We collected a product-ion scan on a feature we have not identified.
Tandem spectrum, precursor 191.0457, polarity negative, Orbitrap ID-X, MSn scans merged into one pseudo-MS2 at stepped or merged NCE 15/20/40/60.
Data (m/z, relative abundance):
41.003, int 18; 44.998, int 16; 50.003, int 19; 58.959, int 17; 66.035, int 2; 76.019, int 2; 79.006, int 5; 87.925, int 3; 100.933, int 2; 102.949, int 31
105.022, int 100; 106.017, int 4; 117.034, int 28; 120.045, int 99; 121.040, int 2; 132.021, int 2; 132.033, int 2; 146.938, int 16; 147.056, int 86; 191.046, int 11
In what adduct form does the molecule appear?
[M-H]-
Q: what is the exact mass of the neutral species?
192.0535
What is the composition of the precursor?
C9H7N2O3-
Ion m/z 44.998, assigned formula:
CHO2-
Neutral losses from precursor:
CO2 (carbon dioxide) to 147.056
What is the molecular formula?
C9H8N2O3
Putative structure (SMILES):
Cn1cc(-c2ccoc2C(=O)O)cn1
